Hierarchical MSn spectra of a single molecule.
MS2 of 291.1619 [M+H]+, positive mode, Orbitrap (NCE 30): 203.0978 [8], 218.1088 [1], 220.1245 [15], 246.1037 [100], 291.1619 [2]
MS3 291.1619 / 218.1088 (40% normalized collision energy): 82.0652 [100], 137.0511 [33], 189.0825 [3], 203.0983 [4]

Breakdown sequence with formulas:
C15H20FN4O+, minus C3H7NO gives C12H13FN3+
Formula: C15H19FN4O
Smiles: CCNC(=O)N1CCC(c2nc3c(F)cccc3[nH]2)CC1
